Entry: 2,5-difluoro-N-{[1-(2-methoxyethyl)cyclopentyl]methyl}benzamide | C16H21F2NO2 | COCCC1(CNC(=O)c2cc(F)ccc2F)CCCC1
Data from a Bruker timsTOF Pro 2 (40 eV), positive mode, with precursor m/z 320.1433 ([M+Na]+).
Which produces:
strong (>30%): 108.045 [C6H6NO+] 108.048 137.083 [C8H11NO+]
medium (5-30%): 77.037 81.034 [C5H5O+] 108.042 109.053 124.037 124.039 136.075 [C8H10NO+] 152.069
